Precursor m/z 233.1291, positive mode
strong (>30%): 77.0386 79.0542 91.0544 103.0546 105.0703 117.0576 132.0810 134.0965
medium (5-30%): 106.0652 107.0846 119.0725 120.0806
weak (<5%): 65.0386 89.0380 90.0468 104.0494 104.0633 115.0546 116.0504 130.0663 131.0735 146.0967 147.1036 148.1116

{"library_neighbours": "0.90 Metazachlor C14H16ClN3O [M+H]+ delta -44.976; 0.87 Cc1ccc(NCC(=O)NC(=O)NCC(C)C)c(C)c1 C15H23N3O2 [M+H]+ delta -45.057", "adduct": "[M+H-NH3]+", "formula": "C13H19N3O2", "precursor_ion": "C13H17N2O2+", "fragments": "134.0965 C9H12N+, 132.0810 C9H10N+, 105.0703 C8H9+, 91.0544 C7H7+, 77.0386 C6H5+", "groups": "amide; imide; aniline nitrogen; urea; benzene ring", "smiles": "CCN(CC(=O)NC(N)=O)c1ccc(C)cc1C", "name": "{2-[(2,4-dimethylphenyl)(ethyl)amino]acetyl}urea", "instrument": "Bruker timsTOF Pro 2", "collision_energy": "60 eV", "ccs": "150.6"}
